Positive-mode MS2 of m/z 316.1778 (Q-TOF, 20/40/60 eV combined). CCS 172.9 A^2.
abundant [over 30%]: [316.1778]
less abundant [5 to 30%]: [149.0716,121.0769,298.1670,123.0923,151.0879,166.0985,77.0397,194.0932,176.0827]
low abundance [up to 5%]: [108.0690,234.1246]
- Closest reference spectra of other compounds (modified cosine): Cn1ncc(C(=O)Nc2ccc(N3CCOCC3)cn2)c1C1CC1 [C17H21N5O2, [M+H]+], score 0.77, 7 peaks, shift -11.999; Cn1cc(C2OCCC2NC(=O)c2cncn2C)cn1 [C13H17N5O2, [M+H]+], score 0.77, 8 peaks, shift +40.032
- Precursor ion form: [M+H]+
- Possible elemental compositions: C16H21N5O2 (+3.2 ppm), C11H19F2N9 (-8.3 ppm), C9H26FN7S2 (+9.5 ppm); 23 CHNOPSFCl formulas within 10 ppm
- Give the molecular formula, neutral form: C16H21N5O2
- MS2 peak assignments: 298.1670 C16H20N5O+, 151.0879 C8H11N2O+, 149.0716 C8H9N2O+, 123.0923 C7H11N2+, 121.0769 C7H9N2+
- Losses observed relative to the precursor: H2O (water) to 298.1670
- Proposed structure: CCc1nnc(C)cc1C(=O)NC1CCOC1c1ccnn1C
